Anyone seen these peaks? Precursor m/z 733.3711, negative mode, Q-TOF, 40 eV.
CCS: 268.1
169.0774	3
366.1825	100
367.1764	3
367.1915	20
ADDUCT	[2M-H]-
FORMULA	C21H25N3O3
GROUPS	carboxylic acid, amide, benzene ring, pyridine, pyrrolidine
SMILES	c1ccc2nc(N3CCCC3)c(C(=O)NC3CCC(C(=O)O)CC3)cc2c1
NAME	4-[2-(pyrrolidin-1-yl)quinoline-3-amido]cyclohexane-1-carboxylic acid
